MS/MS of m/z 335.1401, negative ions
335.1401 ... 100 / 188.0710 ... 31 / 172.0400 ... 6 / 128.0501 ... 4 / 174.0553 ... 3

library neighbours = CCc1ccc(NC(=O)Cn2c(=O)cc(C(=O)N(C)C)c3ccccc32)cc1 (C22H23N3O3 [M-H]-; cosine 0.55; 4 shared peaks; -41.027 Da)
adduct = [M-H]-
formula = C20H20N2O3
fragments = 188.0710 C11H10NO2-, 172.0400 C10H6NO2-, 128.0501 C9H6N-
smiles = COC(=O)c1cn(CC(=O)Nc2cccc(C)c2C)c2ccccc12
instrument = Orbitrap ID-X
collision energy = 20% (normalized)
